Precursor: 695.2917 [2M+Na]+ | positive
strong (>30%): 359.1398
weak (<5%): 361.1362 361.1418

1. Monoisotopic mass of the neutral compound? 336.1508
2. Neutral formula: C17H24N2O3S
3. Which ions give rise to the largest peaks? 359.1398 C17H24N2NaO3S+
4. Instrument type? Bruker timsTOF Pro 2
5. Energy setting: 60 eV
6. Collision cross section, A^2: 242.2
